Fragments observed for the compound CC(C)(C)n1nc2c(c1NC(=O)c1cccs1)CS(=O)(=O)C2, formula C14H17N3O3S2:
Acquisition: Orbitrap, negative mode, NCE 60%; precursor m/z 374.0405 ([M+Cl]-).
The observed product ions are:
major, > 30 %: [82.9954; 217.0305; 218.0387]
moderate, 5–30 %: [190.0201; 274.1013]
